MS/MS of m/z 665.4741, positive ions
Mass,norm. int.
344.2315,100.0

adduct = [2M+Na]+
neutral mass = 321.2416
formula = C18H31N3O2
fragments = 344.2315 C18H31N3NaO2+
instrument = Bruker timsTOF Pro 2
collision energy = 60 eV
ccs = 283.2
